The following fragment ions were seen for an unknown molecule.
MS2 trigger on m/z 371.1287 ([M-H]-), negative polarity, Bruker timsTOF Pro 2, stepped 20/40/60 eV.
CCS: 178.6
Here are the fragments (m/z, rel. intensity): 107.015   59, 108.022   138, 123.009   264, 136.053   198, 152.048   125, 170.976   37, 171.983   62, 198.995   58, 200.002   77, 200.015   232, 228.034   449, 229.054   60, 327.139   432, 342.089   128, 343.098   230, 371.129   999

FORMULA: C16H24N2O6S
GROUPS: carboxylic acid; tertiary amine; sulfonamide; benzene ring; piperazine
NAME: 2-[4-(3,4-diethoxybenzenesulfonyl)piperazin-1-yl]acetic acid
SMILES: CCOc1ccc(S(=O)(=O)N2CCN(CC(=O)O)CC2)cc1OCC
